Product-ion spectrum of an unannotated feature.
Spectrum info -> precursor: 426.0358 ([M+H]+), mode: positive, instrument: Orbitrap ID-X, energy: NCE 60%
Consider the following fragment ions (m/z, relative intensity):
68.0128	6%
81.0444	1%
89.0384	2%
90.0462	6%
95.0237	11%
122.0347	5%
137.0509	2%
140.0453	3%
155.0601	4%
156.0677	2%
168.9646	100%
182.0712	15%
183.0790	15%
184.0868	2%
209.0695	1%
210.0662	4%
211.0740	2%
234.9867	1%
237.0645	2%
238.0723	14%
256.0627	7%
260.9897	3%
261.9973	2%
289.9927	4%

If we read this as [M+H]+, the neutral should be 426.0358 - 1.0073 = 425.0285 Da.
Elemental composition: C19H13BrFN5O, -0.5 ppm, RDBE 15.
Interpretation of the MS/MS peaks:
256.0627 C12H7FN5O+, loss of C7H7Br
238.0723 C12H8N5O+, loss of C7H6BrF
183.0790 C11H9N3+, loss of C8H5BrFN2O
182.0712 C11H8N3+, loss of C8H6BrFN2O
168.9646 C7H6Br+, loss of C12H8FN5O
ID: Fc1ccccc1-c1noc(-c2cncnc2NCc2ccccc2Br)n1  FORMULA: C19H13BrFN5O
